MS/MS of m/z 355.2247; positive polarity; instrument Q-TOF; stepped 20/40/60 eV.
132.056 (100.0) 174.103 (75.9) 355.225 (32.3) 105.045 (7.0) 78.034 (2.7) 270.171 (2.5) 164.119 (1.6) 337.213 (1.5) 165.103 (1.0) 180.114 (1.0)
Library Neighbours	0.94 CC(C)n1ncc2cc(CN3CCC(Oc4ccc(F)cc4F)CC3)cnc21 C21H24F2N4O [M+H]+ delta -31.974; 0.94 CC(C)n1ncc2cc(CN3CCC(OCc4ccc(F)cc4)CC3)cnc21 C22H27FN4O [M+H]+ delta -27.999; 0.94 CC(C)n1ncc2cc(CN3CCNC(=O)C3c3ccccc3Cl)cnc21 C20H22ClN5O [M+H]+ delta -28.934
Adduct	[M+H]+
Formula	C19H26N6O
Fragments	174.103 C10H12N3+, 132.056 C7H6N3+, 105.045 C6H5N2+
Rdbe	10
Smiles	CCn1ccnc1C1OCCC1NCc1cnc2c(cnn2C(C)C)c1
